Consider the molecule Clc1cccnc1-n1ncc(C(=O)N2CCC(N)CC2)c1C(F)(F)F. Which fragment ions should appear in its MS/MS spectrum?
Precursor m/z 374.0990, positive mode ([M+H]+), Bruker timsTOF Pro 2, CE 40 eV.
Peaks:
strong (>30%): 273.9997 [C10H4ClF3N3O+]
medium (5-30%): 111.9952 [C5H3ClN+] 179.0014 246.0049 [C9H4ClF3N3+] 253.9935 [C10H3ClF2N3O+]
weak (<5%): 263.0137 [C11H5ClFN4O+]
CCS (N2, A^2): 177.7
